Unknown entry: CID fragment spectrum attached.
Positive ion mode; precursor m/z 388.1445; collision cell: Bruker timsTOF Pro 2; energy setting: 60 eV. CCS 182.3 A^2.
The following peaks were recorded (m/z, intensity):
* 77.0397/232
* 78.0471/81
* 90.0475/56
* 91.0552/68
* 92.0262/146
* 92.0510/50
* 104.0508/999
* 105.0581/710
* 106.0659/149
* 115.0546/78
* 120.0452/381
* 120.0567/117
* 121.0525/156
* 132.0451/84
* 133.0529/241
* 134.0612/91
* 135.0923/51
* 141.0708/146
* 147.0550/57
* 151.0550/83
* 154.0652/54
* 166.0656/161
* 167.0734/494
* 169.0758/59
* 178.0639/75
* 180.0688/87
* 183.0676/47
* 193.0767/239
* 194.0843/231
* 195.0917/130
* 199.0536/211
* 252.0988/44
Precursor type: [M+H]+. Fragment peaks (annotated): 120.0452 C7H6NO+; 105.0581 C7H7N+; 104.0508 C7H6N+. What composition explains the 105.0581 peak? C7H7N+. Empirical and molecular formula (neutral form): C18H21N5O3S. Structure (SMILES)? c1cc(NC(=O)Cn2nnc3ccccc32)ccc1S(=O)(=O)N(C)C(C)C. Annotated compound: 2-(1H-1,2,3-benzotriazol-1-yl)-N-{4-[methyl(propan-2-yl)sulfamoyl]phenyl}acetamide.
